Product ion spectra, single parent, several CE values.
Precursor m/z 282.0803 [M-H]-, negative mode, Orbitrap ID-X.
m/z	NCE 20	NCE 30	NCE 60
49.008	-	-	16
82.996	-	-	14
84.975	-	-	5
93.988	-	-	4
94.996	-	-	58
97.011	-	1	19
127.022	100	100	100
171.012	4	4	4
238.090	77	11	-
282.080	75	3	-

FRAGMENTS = 238.090 C12H16NO2S-, 127.022 C6H7OS-, 97.011 C5H5S-, 94.996 C5H3S-, 82.996 C4H3S-, 49.008 C4H-
FORMULA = C13H17NO4S
SMILES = COCc1ccsc1C(=O)N1CCCC(C(=O)O)C1
